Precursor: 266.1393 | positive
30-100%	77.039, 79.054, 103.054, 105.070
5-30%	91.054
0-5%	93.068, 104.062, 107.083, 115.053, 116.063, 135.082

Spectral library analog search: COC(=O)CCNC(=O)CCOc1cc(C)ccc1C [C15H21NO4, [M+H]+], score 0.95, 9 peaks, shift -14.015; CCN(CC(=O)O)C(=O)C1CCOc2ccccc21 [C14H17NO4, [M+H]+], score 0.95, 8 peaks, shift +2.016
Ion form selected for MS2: [M+H]+
Enter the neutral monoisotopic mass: 265.1314
Formulas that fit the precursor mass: C14H19NO4 (+2.3 ppm), C12H21F2NOS (+3.1 ppm), C12H24FNS2 (-5.3 ppm), C8H20N5O3P (+6.2 ppm); 13 CHNOPSFCl formulas within 10 ppm
Elemental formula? C14H19NO4
Equivalents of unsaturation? 6
Write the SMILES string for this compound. COC(=O)CNC(=O)CCOc1ccc(C)cc1C
Structure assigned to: methyl 2-[3-(2,4-dimethylphenoxy)propanamido]acetate
MS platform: Bruker timsTOF Pro 2
CE: 60 eV
CCS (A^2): 165.8
